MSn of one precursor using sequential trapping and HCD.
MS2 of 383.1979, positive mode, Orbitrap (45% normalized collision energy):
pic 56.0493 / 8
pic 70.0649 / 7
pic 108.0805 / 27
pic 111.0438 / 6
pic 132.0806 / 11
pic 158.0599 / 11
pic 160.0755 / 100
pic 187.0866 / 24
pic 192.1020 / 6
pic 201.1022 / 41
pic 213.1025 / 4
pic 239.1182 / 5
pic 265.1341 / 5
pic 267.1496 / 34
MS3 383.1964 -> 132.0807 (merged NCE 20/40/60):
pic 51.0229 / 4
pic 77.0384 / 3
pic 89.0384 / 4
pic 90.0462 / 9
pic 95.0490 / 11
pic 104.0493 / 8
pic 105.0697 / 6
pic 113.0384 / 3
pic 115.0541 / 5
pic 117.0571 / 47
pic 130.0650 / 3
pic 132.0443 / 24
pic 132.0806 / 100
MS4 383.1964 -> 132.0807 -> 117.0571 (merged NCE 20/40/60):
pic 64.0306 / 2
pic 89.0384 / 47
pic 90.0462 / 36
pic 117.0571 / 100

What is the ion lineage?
C22H27N2O4+ -(C13H17NO4)-> C9H10N+ -(CH3)-> C8H7N+
1. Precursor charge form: [M+H]+
2. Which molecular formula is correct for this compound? C22H26N2O4
3. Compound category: Organoheterocyclic compounds > Indolizidines
4. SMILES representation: C=CC1CN2CCC3(C(=O)Nc4ccccc43)C2CC1C(=COC)C(=O)OC
5. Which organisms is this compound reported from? Uncaria rhynchophylla, Uncaria sinensis and others
